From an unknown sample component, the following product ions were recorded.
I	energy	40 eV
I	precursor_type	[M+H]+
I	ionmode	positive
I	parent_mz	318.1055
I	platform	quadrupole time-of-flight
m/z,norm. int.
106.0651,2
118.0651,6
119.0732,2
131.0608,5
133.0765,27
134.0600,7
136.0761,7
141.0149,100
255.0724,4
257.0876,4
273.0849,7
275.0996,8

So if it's [M+H]+, the molecule itself is 318.1055 - 1.0073 = 317.0982 Da.
54 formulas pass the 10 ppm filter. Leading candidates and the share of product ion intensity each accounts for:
C11H19N5O2S2 +0.7 ppm, 100%
C11H11N9O3 -0.8 ppm, 100%
C16H13F2N3O2 +2.0 ppm, 100%
C10H15N5O7 +3.4 ppm, 100%
Fragment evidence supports C16H13F2N3O2 and C11H11N9O3 equally; accepted formula C16H13F2N3O2 at +2.0 ppm with RDBE 11.
Assigned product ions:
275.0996 C15H13F2N2O+, loss of isocyanic acid (CHNO)
273.0849 C15H11F2N2O+, loss of formamide (or NH3 + CO) (CH3NO)
141.0149 C7H3F2O+, loss of C9H11N3O
134.0600 C8H8NO+, loss of C8H6F2N2O
133.0765 C8H9N2+, loss of C8H5F2NO2
Portions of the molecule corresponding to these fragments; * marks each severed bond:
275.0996 *N1CCc2cc(NC(=O)c3c(F)cccc3F)ccc21
273.0849 *N1CCc2cc(NC(=O)c3c(F)cccc3F)ccc21
141.0149 *C(=O)c1c(F)cccc1F
133.0765 *Nc1ccc2c(c1)CCN2*
Our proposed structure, c1cc2c(cc1NC(=O)c1c(F)cccc1F)CCN2C(N)=O, matches the formula C16H13F2N3O2.
